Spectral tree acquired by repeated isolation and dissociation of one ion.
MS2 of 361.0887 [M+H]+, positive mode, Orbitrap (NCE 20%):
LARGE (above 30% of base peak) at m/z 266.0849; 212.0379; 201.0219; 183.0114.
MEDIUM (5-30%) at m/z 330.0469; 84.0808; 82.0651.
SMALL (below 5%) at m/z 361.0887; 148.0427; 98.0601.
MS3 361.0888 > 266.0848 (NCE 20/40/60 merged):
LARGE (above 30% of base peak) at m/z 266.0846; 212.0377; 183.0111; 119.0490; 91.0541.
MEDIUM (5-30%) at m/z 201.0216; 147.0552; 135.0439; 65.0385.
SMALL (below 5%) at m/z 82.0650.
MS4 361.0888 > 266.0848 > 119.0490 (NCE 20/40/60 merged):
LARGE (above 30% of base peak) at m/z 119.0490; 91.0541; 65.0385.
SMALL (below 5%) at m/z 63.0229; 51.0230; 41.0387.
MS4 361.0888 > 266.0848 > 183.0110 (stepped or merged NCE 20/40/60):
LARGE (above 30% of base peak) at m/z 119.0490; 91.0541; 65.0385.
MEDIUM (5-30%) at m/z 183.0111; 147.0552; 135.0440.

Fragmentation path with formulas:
C14H21N2O5S2+ -(CH5NO2S)-> C13H16NO3S+ -(C5H9NO2S)-> C8H7O+
C14H21N2O5S2+ -(CH5NO2S)-> C13H16NO3S+ -(C5H9N)-> C8H7O3S+
1. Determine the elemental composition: C14H20N2O5S2
2. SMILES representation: CNS(=O)(=O)C1CCN(S(=O)(=O)c2cccc3c2OCC3)CC1
